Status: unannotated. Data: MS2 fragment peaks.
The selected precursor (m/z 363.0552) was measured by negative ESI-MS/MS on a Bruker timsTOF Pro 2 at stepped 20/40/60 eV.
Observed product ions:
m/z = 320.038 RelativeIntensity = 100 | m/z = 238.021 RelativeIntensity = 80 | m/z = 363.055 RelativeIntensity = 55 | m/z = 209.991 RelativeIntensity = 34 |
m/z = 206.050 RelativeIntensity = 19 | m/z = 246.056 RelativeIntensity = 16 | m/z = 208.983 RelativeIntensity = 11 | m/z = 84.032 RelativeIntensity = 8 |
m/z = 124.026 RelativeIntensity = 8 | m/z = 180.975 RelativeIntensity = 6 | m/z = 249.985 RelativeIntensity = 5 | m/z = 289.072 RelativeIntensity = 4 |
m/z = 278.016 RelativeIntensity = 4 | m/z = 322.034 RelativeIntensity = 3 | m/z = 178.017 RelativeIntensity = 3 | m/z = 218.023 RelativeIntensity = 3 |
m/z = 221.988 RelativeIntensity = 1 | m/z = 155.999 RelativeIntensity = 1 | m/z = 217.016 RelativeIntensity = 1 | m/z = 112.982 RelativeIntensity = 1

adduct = [M-H]-
formula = C13H13ClN8OS
smiles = CCn1c(SCC(=O)Nc2nnn[nH]2)nnc1-c1cccc(Cl)c1
name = 2-{[5-(3-chlorophenyl)-4-ethyl-4H-1,2,4-triazol-3-yl]sulfanyl}-N-(1H-1,2,3,4-tetrazol-5-yl)acetamide
